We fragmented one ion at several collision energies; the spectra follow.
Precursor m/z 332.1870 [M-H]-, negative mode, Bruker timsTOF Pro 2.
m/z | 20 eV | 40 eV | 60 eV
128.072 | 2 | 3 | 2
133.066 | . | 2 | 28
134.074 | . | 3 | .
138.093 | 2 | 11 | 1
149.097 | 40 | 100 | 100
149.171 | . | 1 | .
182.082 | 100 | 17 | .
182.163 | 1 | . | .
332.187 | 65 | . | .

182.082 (C9H12NO3-) dominates at low energy and 149.097 (C10H13O-) at high energy.
Question: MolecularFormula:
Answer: C19H27NO4
Question: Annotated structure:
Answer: CC(C)(C)c1ccc(OCCC(=O)N2CCC(C(=O)O)CC2)cc1
